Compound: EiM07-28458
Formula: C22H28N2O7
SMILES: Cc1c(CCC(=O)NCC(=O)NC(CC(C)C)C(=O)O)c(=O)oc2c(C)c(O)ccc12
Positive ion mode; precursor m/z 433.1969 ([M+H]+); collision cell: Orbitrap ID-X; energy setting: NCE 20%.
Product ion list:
• 245.0808=999
• 302.1026=308
• 203.0705=52
